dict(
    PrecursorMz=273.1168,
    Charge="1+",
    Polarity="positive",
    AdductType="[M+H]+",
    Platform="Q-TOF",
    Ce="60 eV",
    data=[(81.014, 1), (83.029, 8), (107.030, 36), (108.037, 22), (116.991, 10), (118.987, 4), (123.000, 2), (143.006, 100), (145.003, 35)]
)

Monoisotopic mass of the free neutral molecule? 272.1092. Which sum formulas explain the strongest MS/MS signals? 143.006 C7H5ClF+; 108.037 C7H5F+; 107.030 C7H4F+. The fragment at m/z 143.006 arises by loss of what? C6H14N2O. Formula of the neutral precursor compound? C13H18ClFN2O. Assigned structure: CC(C)(C)C(NCc1cc(F)ccc1Cl)C(N)=O.
